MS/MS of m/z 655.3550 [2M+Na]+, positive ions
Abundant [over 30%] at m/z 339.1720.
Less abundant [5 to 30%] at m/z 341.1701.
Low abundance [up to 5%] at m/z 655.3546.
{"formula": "C15H28N2O3S", "instrument": "Bruker timsTOF Pro 2", "collision_energy": "20 eV", "ccs": "265.1"}
